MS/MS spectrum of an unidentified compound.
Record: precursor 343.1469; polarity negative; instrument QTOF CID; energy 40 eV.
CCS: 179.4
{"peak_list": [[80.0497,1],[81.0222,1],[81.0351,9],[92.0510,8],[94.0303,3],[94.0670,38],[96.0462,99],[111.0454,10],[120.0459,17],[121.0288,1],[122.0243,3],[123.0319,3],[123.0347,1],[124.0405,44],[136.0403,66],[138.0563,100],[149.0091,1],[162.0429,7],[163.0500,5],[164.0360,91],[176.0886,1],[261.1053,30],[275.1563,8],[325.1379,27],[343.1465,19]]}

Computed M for [M-H]-: 343.1469 + 1.0073 = 344.1542
63 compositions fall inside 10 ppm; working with C19H21FN2O3 (+1.6 ppm; RDBE 10).
Explained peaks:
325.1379 C19H18FN2O2-, loss of water (H2O)
164.0360 C8H6NO3-, loss of C11H14FN
138.0563 C7H8NO2-, loss of C12H12FNO
136.0403 C7H6NO2-, loss of C12H14FNO
124.0405 C6H6NO2-, loss of C13H14FNO
Assigned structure Cc1cc(O)cc(=O)n1CC(=O)NCC1(Cc2ccc(F)cc2)CC1; molecular formula C19H21FN2O3.
